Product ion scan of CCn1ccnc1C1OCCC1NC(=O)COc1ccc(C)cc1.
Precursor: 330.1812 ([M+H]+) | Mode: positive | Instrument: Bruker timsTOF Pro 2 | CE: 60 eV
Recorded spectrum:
peak_list <- data.frame(mz = c(81.045, 82.053, 91.055, 95.061, 97.077, 107.061, 108.069, 109.077, 121.074, 133.071, 134.073, 135.092, 137.071, 162.103, 163.087, 204.114),
  intensity = c(32, 45, 98, 28, 30, 32, 27, 52, 41, 28, 43, 52, 38, 100, 35, 42),
  ion = c("C4H5N2+", "C4H6N2+", "C7H7+", "C5H7N2+", "C5H9N2+", "C6H7N2+", "C6H8N2+", "C6H9N2+", NA, NA, "C7H8N3+", "C8H11N2+", "C7H9N2O+", "C9H12N3+", "C9H11N2O+", "C11H14N3O+"))
Collision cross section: 182.7
